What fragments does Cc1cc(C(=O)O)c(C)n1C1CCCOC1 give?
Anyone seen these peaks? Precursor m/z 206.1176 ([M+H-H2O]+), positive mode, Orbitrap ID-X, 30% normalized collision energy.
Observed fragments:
strong (>30%): 122.060 206.118 67.054 43.018 85.064 57.070
medium (5-30%): 41.038 164.070
weak (<5%): 55.054
